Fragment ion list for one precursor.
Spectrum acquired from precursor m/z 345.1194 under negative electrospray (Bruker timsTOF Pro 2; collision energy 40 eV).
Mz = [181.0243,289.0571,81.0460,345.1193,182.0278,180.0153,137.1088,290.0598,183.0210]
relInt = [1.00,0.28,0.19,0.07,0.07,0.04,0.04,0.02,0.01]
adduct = [M-H]-
formula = C17H19FN4OS
rdbe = 10
groups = amide, benzene ring, pyrazole, thiazole, aryl fluoride
name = 1-tert-butyl-N-(5-fluoro-4-methyl-1,3-benzothiazol-2-yl)-5-methyl-1H-pyrazole-4-carboxamide
smiles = Cc1c(F)ccc2sc(NC(=O)c3cnn(C(C)(C)C)c3C)nc12
